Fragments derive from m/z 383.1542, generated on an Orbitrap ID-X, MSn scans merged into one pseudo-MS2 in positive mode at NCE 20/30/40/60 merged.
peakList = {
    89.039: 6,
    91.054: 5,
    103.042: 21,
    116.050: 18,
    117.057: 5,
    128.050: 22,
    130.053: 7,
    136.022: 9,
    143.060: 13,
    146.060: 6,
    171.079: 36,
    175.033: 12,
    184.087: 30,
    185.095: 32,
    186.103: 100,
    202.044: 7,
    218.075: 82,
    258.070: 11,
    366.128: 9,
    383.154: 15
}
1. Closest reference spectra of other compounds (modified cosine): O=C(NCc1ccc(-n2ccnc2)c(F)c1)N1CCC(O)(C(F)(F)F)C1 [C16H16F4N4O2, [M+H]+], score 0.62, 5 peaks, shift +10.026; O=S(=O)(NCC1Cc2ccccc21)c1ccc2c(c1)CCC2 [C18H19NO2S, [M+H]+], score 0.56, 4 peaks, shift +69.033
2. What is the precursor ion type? [M+H]+
3. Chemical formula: C20H22N4O2S
4. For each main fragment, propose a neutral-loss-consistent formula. 366.128 C20H20N3O2S+; 258.070 C13H12N3OS+; 218.075 C11H12N3S+; 202.044 C10H8N3S+; 186.103 C11H12N3+; 184.087 C11H10N3+; 171.079 C10H9N3+; 89.039 C7H5+
5. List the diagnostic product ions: 91.054 = benzyl/tropylium
6. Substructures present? amide; thioether; benzene ring
7. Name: A2ti-1
8. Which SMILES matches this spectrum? CCc1ccccc1-n1c(COc2ccccc2C)nnc1SCC(N)=O
